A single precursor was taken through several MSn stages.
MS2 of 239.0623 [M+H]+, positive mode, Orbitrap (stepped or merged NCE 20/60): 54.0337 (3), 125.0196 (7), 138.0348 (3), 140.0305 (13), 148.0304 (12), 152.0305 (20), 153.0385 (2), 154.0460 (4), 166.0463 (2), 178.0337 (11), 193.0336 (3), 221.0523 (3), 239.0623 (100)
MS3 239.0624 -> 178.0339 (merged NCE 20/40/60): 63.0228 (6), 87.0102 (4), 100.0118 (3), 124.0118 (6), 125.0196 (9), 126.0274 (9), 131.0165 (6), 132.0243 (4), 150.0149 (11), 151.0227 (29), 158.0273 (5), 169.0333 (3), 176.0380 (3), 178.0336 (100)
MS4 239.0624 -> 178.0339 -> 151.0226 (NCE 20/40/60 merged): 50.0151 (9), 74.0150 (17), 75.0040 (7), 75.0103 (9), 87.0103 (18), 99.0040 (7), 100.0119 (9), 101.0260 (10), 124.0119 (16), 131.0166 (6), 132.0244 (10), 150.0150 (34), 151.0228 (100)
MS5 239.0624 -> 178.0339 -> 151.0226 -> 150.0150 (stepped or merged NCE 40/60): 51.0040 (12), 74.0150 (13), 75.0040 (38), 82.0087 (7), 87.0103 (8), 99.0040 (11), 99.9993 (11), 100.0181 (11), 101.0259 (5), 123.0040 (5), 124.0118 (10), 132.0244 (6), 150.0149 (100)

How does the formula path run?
C11H9F2N2O2+ -(C2H5O2)-> C9H4F2N2+ -(CHN)-> C8H3F2N+ -(H)-> C8H2F2N+
Q: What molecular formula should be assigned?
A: C11H8F2N2O2
Q: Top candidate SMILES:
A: Cc1cc(C(=O)O)nn1-c1c(F)cccc1F
Q: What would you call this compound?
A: 1-(2,6-difluorophenyl)-5-methyl-1H-pyrazole-3-carboxylic acid
